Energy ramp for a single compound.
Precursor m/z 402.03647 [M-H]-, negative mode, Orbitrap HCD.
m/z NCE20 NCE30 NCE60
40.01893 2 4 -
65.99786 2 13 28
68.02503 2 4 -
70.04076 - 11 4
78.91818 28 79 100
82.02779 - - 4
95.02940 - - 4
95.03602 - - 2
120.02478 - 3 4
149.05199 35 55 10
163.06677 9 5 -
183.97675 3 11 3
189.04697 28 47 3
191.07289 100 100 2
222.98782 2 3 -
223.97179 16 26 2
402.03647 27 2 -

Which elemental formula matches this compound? C17H15BrFN5O
Q: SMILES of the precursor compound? Cc1ccc(NC(=O)c2nnn(Cc3ccc(F)cc3)c2N)c(Br)c1
